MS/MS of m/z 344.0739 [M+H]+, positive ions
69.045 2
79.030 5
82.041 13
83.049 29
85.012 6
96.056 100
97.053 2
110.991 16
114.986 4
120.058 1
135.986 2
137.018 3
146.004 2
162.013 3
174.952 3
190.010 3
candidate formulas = C13H17N3O4S2 (+1.7 ppm), C14H13N7S2 (-2.2 ppm), C9H13F3N5O4P (+2.6 ppm), C8H18ClN7O2S2 (+4.2 ppm); 96 CHNOPSFCl formulas within 10 ppm
formula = C13H17N3O4S2
groups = carboxylic acid, sulfonamide, thiophene, pyrazole
smiles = CC(C)CCn1ccc(NS(=O)(=O)c2cc(C(=O)O)cs2)n1
name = 5-{[1-(3-methylbutyl)-1H-pyrazol-3-yl]sulfamoyl}thiophene-3-carboxylic acid
instrument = Bruker timsTOF Pro 2
collision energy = 60 eV
ccs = 178.2
